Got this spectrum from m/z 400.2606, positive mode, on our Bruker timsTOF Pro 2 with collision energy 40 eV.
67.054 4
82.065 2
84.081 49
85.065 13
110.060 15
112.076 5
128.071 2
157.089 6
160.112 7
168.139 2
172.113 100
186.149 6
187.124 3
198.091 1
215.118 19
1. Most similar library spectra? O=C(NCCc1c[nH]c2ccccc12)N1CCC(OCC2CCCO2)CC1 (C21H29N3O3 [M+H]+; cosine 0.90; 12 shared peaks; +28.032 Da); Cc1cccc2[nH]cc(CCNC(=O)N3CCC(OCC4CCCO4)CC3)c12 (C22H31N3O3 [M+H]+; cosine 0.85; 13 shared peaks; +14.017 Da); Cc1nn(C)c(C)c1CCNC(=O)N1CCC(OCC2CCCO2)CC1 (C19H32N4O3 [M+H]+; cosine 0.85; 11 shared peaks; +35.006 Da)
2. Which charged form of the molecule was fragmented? [M+H]+
3. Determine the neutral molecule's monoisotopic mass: 399.2522
4. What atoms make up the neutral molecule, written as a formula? C23H33N3O3
5. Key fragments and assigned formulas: 215.118 C13H15N2O+, 186.149 C10H20NO2+, 172.113 C12H14N+, 160.112 C11H14N+, 157.089 C11H11N+, 110.060 C6H8NO+, 85.065 C5H9O+, 84.081 C5H10N+
6. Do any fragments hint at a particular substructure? 84.081 = tetrahydropyridinium (piperidine type)
7. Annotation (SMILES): Cc1ccc2c(CCNC(=O)N3CCC(OCC4CCCO4)CC3)cn(C)c2c1
